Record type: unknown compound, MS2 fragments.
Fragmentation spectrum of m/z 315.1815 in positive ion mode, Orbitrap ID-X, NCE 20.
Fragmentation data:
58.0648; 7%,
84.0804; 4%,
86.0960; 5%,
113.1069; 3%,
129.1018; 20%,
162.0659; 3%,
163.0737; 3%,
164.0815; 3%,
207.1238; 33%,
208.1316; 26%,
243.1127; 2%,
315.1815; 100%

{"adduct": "[M+H]+", "formula": "C17H22N4O2", "smiles": "Cc1ccc(OCc2nc(C#N)c(NCCCN(C)C)o2)cc1", "name": "5-{[3-(dimethylamino)propyl]amino}-2-[(4-methylphenoxy)methyl]-1,3-oxazole-4-carbonitrile"}
